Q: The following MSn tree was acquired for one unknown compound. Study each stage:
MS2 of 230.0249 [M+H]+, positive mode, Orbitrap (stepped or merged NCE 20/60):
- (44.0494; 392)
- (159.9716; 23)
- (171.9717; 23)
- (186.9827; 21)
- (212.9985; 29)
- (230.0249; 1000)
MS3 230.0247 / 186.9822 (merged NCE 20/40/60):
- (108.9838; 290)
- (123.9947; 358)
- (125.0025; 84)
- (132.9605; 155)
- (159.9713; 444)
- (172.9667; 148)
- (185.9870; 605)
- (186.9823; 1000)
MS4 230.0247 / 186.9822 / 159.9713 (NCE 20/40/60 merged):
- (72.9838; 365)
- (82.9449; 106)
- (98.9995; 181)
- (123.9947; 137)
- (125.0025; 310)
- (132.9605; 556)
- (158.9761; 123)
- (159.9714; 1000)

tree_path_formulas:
C9H10Cl2N3+, minus C2H5N gives C7H5Cl2N2+, minus CHN gives C6H4Cl2N+
1. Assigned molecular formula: C9H9Cl2N3
2. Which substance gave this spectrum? clonidine
3. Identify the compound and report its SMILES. N1CCN=C1Nc1c(Cl)cccc1Cl
